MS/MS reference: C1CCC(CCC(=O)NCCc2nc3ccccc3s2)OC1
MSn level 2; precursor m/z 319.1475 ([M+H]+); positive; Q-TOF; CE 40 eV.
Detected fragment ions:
m/e,Height
81.071,7.8
85.029,3.2
95.086,8.1
97.066,6.5
109.012,4.6
123.081,5.9
141.092,6.6
150.038,9.1
162.038,100.0
